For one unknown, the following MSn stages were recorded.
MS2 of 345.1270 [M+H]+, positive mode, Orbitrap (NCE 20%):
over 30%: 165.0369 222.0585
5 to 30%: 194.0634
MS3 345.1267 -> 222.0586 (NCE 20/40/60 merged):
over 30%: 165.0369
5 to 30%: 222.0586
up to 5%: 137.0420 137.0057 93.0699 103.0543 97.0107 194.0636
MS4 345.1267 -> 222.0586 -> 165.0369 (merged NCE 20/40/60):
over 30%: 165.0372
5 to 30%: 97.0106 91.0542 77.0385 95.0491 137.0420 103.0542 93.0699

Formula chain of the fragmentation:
C18H21N2O3S+ -(C7H9NO)-> C11H12NO2S+ -(C2H3NO)-> C9H9OS+
1. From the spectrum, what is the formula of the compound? C18H20N2O3S
2. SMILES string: COc1cccc(NC(=O)CNC(=O)c2cc3c(s2)CCCC3)c1
